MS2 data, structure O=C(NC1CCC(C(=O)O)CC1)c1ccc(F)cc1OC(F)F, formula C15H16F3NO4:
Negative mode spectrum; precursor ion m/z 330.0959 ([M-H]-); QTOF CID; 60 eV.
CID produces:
m/z 154.0316 ... 260, 142.0878 ... 295 <C7H12NO2->, 136.0211 ... 375, 124.0763 ... 58 <C7H10NO->, 111.0257 ... 999 <C6H4FO->, 109.0104 ... 105, 91.0195 ... 158
Ion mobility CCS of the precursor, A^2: 176.7
